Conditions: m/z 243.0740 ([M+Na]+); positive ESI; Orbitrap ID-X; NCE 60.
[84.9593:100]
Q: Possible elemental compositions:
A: C11H12N2O3 (-0.1 ppm), C9H14F2N2S (+0.9 ppm), C6H13ClN6O (+3.8 ppm)
Q: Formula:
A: C11H12N2O3
